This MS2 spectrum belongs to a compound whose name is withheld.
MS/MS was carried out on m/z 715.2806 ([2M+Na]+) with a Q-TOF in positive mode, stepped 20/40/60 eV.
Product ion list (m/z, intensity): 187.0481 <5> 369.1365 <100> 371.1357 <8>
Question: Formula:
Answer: C17H22N4O2S
Question: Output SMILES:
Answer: COc1cccc(CNC(=O)N(C)C2CCCc3nc(C)sc32)n1
